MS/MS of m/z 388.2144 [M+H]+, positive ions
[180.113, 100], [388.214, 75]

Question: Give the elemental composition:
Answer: C20H26FN5O2
Question: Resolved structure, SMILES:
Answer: Cc1noc(C2CCN(CC(=O)N3CCN(c4ccccc4F)CC3)CC2)n1
Question: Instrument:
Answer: Orbitrap ID-X
Question: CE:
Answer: NCE 20
